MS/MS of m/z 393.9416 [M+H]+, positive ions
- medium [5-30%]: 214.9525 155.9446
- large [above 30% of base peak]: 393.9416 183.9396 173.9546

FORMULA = C15H9BrClN3OS
FRAGMENTS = 183.9396 C6H3BrNO+, 155.9446 C5H3BrN+
SMILES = O=C(Nc1nc(-c2ccc(Cl)cc2)cs1)c1cncc(Br)c1
INSTRUMENT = Orbitrap ID-X
COLLISION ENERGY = stepped or merged NCE 20/45/60
